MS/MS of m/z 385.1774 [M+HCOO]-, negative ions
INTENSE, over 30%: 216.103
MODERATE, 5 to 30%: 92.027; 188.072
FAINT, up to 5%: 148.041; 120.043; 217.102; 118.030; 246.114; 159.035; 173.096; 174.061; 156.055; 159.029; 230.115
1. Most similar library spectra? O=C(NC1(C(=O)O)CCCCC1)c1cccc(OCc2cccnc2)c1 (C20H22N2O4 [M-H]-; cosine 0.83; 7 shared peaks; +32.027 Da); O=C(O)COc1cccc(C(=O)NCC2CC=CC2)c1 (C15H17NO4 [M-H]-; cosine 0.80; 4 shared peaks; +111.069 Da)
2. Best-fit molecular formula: C20H24N2O3
3. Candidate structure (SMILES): O=C(NC1CCCCC1CO)c1cccc(OCc2cccnc2)c1
4. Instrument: Bruker timsTOF Pro 2
5. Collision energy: 60 eV
6. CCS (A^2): 194.8
